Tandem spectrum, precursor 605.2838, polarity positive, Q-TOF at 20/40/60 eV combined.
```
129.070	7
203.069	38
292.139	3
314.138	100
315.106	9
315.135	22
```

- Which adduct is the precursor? [2M+Na]+
- How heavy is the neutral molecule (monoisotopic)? 291.1471
- What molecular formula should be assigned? C16H21NO4
- Structural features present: carboxylic acid, amide, benzene ring, piperidine
- Compound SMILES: c1ccccc1CCOCC(=O)N1CCCCC1C(=O)O
